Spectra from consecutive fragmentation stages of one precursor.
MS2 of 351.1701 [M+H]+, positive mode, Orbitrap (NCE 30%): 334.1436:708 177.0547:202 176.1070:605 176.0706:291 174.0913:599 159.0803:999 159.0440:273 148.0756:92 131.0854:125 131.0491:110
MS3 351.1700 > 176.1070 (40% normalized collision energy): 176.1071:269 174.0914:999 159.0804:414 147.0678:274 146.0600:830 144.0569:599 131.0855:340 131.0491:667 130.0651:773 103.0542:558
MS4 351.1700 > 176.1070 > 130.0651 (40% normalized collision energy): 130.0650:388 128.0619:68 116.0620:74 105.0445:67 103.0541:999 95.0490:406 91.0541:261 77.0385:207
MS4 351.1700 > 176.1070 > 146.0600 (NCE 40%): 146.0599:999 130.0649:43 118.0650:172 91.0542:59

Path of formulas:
C21H23N2O3+ -(C10H9NO2)-> C11H14NO+ -(C2H6O)-> C9H8N+
C21H23N2O3+ -(C10H9NO2)-> C11H14NO+ -(C2H6)-> C9H8NO+
{"formula": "C21H22N2O3", "smiles": "NC(=O)c1ccccc1CCC(=O)N1Cc2ccc(O)cc2C2(CC2)C1"}
